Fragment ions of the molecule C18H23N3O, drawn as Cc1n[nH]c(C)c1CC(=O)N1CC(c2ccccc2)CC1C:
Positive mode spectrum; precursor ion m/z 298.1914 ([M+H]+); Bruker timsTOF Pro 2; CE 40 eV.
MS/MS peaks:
dominant, >30%	109.075 [C6H9N2+] 146.071 [C8H8N3+] 298.189 [C18H24N3O+]
intermediate, 5-30%	250.135 [C16H16N3+]
